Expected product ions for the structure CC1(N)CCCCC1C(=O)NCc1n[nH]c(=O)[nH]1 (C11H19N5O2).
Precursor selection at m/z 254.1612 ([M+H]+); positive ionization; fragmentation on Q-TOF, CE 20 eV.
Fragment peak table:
95.086,451 C7H11+; 97.101,227 C7H13+; 98.035,59 C3H4N3O+; 115.062,629 C3H7N4O+; 123.081,313 C8H11O+; 140.107,525 C8H14NO+; 141.041,71 C4H5N4O2+; 195.125,43 C9H15N4O+; 219.123,71 C11H15N4O+; 220.107,52 C11H14N3O2+; 237.135,502 C11H17N4O2+; 254.161,999 C11H20N5O2+
